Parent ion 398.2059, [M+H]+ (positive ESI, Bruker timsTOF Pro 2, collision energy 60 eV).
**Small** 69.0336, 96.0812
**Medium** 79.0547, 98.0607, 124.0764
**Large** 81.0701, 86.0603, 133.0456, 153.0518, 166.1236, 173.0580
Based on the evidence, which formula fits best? C20H26F3N3O2. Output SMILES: O=C(NCc1ccccc1CC(F)(F)F)NC1CCCC(N2CCCC2=O)C1.
